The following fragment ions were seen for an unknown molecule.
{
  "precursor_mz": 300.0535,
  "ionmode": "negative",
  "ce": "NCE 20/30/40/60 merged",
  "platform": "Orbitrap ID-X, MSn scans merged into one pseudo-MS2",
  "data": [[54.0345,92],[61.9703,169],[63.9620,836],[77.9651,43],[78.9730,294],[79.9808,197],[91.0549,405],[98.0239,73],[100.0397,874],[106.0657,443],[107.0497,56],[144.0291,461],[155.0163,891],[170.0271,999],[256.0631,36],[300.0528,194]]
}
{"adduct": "[M-H]-", "formula": "C12H15NO6S", "smiles": "Cc1ccc(S(=O)(=O)NC(CCC(=O)O)C(=O)O)cc1"}
